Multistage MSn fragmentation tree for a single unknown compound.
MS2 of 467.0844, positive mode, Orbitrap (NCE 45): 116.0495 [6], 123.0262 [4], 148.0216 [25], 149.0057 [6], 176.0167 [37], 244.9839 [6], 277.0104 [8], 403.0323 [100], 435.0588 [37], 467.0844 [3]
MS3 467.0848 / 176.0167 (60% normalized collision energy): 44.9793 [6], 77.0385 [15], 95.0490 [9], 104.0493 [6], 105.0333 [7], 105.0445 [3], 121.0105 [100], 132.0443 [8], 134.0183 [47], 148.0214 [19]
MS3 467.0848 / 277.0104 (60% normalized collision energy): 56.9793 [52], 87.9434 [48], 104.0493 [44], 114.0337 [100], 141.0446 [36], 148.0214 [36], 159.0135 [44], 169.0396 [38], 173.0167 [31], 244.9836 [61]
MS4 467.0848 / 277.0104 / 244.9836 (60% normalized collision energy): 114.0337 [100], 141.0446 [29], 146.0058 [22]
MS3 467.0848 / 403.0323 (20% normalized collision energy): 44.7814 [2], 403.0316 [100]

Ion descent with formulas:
C22H19N4O4S2+, minus C2H8O2 gives C20H11N4O2S2+
1. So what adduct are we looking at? [M+H]+
2. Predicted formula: C22H18N4O4S2
3. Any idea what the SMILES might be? COC(=O)Nc1sc(-c2nc(-c3ccccc3)c(NC(=O)OC)s2)nc1-c1ccccc1
